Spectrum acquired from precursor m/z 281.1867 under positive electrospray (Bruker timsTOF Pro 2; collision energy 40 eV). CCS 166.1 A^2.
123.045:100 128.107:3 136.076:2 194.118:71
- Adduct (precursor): [M+H]+
- what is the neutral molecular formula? C15H24N2O3
- SMILES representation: Cc1coc(C(=O)N(C)C(C)CN2CCOCC2)c1C
